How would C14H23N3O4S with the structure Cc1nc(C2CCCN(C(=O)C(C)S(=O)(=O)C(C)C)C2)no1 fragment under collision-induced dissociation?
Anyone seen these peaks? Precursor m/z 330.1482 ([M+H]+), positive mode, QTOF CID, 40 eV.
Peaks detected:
82.066,5;83.074,25;96.056,6;108.069,10;109.077,13;124.088,23;
126.103,68;127.087,6;137.108,14;138.067,17;139.087,6;164.119,8;
166.098,10;168.114,100
